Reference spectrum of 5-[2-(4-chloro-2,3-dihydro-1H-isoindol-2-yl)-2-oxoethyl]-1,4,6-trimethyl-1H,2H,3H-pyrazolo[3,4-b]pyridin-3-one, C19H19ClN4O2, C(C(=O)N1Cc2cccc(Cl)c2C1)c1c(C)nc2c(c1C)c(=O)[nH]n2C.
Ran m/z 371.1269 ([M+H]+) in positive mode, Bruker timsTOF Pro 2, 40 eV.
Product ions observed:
peak_list = [
    (152.026, 5, "C8H7ClN+"),
    (154.042, 4, "C8H9ClN+"),
    (175.075, 8),
    (176.082, 13, "C9H10N3O+"),
    (177.090, 17),
    (190.098, 100, "C10H12N3O+"),
    (192.114, 41, "C10H14N3O+"),
    (203.069, 4),
    (218.093, 36, "C11H12N3O2+"),
    (220.109, 8, "C11H14N3O2+"),
    (353.117, 10, "C19H18ClN4O+"),
    (371.128, 28, "C19H20ClN4O2+")
]
